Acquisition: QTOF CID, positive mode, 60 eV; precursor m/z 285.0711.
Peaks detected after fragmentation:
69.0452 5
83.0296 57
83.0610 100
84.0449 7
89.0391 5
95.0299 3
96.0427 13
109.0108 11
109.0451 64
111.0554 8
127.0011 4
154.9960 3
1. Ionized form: [M+H]+
2. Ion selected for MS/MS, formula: C12H14FN2O3S+
3. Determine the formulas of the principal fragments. 109.0451 C7H6F+, 96.0427 C5H6NO+, 83.0610 C4H7N2+
4. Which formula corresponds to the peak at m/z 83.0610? C4H7N2+
5. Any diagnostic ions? 109.0451 = fluorobenzyl
6. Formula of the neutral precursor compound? C12H13FN2O3S
7. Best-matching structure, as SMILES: Cc1ncoc1CNS(=O)(=O)c1cccc(F)c1C
